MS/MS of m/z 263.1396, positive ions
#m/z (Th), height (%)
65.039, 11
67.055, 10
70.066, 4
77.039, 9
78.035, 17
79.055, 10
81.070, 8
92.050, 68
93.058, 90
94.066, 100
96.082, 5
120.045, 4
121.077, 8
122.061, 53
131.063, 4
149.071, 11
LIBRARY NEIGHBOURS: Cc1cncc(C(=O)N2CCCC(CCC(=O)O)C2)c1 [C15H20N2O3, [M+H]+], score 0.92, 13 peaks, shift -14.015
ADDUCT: [M+H]+
NEUTRAL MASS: 262.1317
CANDIDATE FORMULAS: C11H19FN2O4 (-2.1 ppm), C14H18N2O3 (+2.2 ppm), C12H23O4P (-4.1 ppm), C9H18F4N2O2 (+7.2 ppm), C7H15FN8O2 (+8.1 ppm); 13 CHNOPSFCl formulas within 10 ppm
FORMULA: C14H18N2O3
SMILES: Cc1cncc(C(=O)N2CC(C(=O)O)CCC2C)c1
INSTRUMENT: Bruker timsTOF Pro 2
COLLISION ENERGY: 60 eV
CCS: 163.4
